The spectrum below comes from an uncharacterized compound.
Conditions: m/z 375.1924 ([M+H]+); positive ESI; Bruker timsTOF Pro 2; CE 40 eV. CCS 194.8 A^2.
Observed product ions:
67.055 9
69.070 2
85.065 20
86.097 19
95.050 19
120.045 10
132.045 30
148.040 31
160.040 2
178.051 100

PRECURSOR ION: C20H27N2O5+
FRAGMENTS: 178.051 C9H8NO3+; 148.040 C8H6NO2+; 132.045 C8H6NO+; 95.050 C6H7O+; 85.065 C5H9O+
FORMULA: C20H26N2O5
GROUPS: ester, amide, alcohol, benzene ring
SMILES: O=C(COC(=O)C1(O)CCCC1)Nc1ccccc1C(=O)NC1CCCC1
NAME: {[2-(cyclopentylcarbamoyl)phenyl]carbamoyl}methyl 1-hydroxycyclopentane-1-carboxylate
